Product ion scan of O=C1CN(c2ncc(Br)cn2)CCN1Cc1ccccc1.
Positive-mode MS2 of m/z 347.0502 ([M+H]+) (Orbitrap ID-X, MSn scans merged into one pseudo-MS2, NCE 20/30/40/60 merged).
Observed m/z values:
mz,intensity,formula
41.0386,3,C3H5+
51.0229,5,
63.0228,5,
65.0385,44,
91.0540,100,C7H7+
172.9709,3,
199.9818,4,C6H7BrN3+
213.9976,22,C7H9BrN3+
226.9928,6,C7H8BrN4+
254.9878,8,C8H8BrN4O+
319.0553,4,C14H16BrN4+
347.0507,7,C15H16BrN4O+
